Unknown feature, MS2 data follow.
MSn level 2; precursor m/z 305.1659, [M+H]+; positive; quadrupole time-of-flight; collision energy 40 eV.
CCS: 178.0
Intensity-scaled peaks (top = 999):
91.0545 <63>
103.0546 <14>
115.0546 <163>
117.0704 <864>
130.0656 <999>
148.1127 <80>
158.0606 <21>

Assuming [M+H]+, subtracting the adduct gives 305.1659 - 1.0073 = 304.1586 Da for the neutral.
Of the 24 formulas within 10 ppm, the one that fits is C20H20N2O (+3.5 ppm, RDBE 12).
Fragment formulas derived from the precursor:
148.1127 C10H14N+, loss of C10H7NO
130.0656 C9H8N+, loss of C11H13NO; indolylmethyl (quinolinium)
117.0704 C9H9+, loss of C11H12N2O
115.0546 C9H7+, loss of C11H14N2O
91.0545 C7H7+, loss of C13H14N2O; benzyl/tropylium
Which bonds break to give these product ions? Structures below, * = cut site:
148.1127 *N(C)C1Cc2ccccc2C1
130.0656 *Cc1c[nH]c2ccccc12
117.0704 *C1Cc2ccccc2C1
115.0546 *C1Cc2ccccc2C1
Our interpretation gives N-(2,3-dihydro-1H-inden-2-yl)-2-(1H-indol-3-yl)-N-methylacetamide (C20H20N2O): c12ccccc1CC(N(C)C(=O)Cc1c[nH]c3ccccc13)C2
